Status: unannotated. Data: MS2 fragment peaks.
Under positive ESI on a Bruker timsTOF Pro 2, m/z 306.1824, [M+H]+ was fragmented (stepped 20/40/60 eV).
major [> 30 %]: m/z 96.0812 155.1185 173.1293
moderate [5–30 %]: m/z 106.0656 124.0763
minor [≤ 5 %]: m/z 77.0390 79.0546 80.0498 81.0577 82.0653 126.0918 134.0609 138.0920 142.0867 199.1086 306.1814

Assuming [M+H]+, subtracting the adduct gives 306.1824 - 1.0073 = 305.1751 Da for the neutral.
Accurate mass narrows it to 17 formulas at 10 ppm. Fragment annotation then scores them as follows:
C13H24FN3O4 +0.1 ppm, 95%
C16H23N3O3 +3.9 ppm, 100%
C10H24N7O2P +7.3 ppm, 99%
C9H20FN9O2 +8.9 ppm, 99%
Fragments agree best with C16H23N3O3, which has 7 rings plus double bonds and a +3.9 ppm error.
How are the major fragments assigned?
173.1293 C8H17N2O2+, loss of C8H7NO
155.1185 C8H15N2O+, loss of C8H9NO2
126.0918 C7H12NO+, loss of C9H12N2O2
124.0763 C7H10NO+, loss of C9H14N2O2
106.0656 C7H8N+, loss of C9H16N2O3
96.0812 C6H10N+, loss of C10H14N2O3
82.0653 C5H8N+, loss of C11H16N2O3
Cleaved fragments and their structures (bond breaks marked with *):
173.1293 *N1CCCC(O)(CC(=O)NC)C1
155.1185 *N1CCCC(*)(CC(=O)NC)C1
106.0656 *c1[nH]ccc1C1CC1
The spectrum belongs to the C16H23N3O3 compound OC1(CC(=O)NC)CCCN(C(=O)c2[nH]ccc2C2CC2)C1.
